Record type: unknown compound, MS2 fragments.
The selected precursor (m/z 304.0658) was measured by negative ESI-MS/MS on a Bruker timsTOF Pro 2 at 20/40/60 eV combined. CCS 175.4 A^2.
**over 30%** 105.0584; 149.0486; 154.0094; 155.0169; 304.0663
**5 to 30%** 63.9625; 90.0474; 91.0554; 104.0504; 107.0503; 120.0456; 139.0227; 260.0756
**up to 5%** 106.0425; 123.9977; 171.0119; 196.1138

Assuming [M-H]-, subtracting the adduct gives 304.0658 + 1.0073 = 305.0731 Da for the neutral.
52 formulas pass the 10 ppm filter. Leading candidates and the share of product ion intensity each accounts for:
C8H15N7O2S2 +0.7 ppm, 100%
C15H15NO4S +2.9 ppm, 100%
C10H16ClN5O2S +5.7 ppm, 100%
C9H16N5O3PS +6.3 ppm, 99%
Fragment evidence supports C15H15NO4S and C8H15N7O2S2 equally; accepted formula C15H15NO4S at +2.9 ppm with RDBE 9.
The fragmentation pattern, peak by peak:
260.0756 C14H14NO2S-, loss of carbon dioxide (CO2)
155.0169 C7H7O2S-, loss of C8H7NO2
154.0094 C7H6O2S-, loss of C8H8NO2
149.0486 C8H7NO2-, loss of C7H7O2S
105.0584 C7H7N-, loss of C8H7O4S
104.0504 C7H6N-, loss of C8H8O4S
91.0554 C7H7-, loss of C8H7NO4S
Fragment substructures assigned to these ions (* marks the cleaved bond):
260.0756 *c1ccc(N(C)S(=O)(=O)c2ccc(C)cc2)cc1
155.0169 *S(=O)(=O)c1ccc(C)cc1
154.0094 *S(=O)(=O)c1ccc(C)cc1
149.0486 *N(C)c1ccc(C(=O)O)cc1
It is 4-(N-methyl-4-methylbenzenesulfonamido)benzoic acid, C15H15NO4S; SMILES string Cc1ccc(S(=O)(=O)N(C)c2ccc(C(=O)O)cc2)cc1.
